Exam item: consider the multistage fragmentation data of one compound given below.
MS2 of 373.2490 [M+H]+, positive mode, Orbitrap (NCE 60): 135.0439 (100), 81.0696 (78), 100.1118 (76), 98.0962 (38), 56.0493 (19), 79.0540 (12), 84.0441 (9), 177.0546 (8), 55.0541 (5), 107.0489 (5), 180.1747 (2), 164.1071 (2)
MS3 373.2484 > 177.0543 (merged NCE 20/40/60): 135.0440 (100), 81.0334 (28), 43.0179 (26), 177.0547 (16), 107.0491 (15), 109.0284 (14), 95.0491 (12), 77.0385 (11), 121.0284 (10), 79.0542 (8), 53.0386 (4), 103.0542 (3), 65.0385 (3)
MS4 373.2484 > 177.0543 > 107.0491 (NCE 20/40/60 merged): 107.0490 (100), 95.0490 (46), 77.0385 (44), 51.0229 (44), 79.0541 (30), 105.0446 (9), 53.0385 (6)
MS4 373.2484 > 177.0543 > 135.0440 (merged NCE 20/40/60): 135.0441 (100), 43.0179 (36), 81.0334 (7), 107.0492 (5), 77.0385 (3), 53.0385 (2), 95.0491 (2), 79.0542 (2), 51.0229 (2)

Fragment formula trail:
C22H33N2O3+ -(C12H24N2)-> C10H9O3+ -(C3H2O2)-> C7H7O+
C22H33N2O3+ -(C12H24N2)-> C10H9O3+ -(C2H2O)-> C8H7O2+
Formula	C22H32N2O3
Smiles	C1CN(C2CCC(NC(=O)CC3COc4ccccc4O3)CC2)CCC1C
